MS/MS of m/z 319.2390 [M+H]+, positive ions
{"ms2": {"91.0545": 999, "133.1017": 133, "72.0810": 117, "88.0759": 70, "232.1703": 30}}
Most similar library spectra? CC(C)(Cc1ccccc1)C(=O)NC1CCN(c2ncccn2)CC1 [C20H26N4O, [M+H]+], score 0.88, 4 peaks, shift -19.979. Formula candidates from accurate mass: C18H35ClO2 (-2.6 ppm), C19H30N2O2 (+3.1 ppm), C12H27FN8O (+8.0 ppm); 10 CHNOPSFCl formulas within 10 ppm. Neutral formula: C19H30N2O2. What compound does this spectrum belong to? N-[2-methyl-2-(morpholin-4-yl)propyl]-2-phenylpentanamide. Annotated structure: CCCC(C(=O)NCC(C)(C)N1CCOCC1)c1ccccc1. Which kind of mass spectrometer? Bruker timsTOF Pro 2. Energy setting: 40 eV. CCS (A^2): 180.1.
